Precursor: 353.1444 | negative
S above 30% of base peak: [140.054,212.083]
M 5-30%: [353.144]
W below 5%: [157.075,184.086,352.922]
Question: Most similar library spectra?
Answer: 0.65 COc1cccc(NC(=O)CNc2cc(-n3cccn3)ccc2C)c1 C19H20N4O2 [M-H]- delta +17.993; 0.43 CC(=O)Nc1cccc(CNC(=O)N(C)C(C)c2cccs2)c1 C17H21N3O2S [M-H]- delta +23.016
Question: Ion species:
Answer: [M-H]-
Question: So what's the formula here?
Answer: C19H22N4OS
Question: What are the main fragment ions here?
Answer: 212.083 C12H10N3O-; 184.086 C11H10N3-; 157.075 C10H9N2-; 140.054 C7H10NS-
Question: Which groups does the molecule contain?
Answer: amide, benzene ring, pyrazole, thiazole
Question: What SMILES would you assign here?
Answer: Cn1nccc1-c1ccc(CNC(=O)c2cnc(C(C)(C)C)s2)cc1
Question: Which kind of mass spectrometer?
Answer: Bruker timsTOF Pro 2
Question: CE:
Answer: stepped 20/40/60 eV
Question: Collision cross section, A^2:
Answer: 210.5
